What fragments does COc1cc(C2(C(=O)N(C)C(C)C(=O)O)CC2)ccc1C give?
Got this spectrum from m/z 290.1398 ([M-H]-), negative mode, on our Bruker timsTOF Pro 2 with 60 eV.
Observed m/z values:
Peak m/z	Int.	annotation
98.0608	18	C5H8NO-
106.0420	24	C7H6O-
131.0504	25	C9H7O-
132.0450	40	C8H6NO-
134.0610	42	C8H8NO-
143.0494	14	C10H7O-
147.0812	16	C10H11O-
174.0551	100
CCS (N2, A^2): 172.3
